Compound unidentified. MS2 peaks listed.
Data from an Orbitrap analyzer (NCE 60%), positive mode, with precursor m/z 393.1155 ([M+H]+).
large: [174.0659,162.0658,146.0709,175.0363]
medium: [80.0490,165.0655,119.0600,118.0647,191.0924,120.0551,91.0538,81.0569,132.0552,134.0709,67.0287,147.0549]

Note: [M+H]+ assumed; M = 393.1155 - 1.0073 = 392.1082 Da.
Of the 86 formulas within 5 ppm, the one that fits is C18H15F3N4O3 (-3.6 ppm, RDBE 12).
Peak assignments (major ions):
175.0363 C8H6F3O+, loss of C10H10N4O2
174.0659 C9H8N3O+, loss of C9H8F3NO2
162.0658 C8H8N3O+, loss of C10H8F3NO2
146.0709 C8H8N3+, loss of C10H8F3NO3
80.0490 C5H6N+, loss of C13H10F3N3O3
Fragment-to-structure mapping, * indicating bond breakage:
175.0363 *Cc1ccc(OC(F)(F)F)cc1
174.0659 *CCc1nc2cc[nH]n2c(=O)c1C*
With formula C18H15F3N4O3, the structure that explains the spectrum is O=C(Cc1ccc(OC(F)(F)F)cc1)N1CCc2nc3cc[nH]n3c(=O)c2C1.
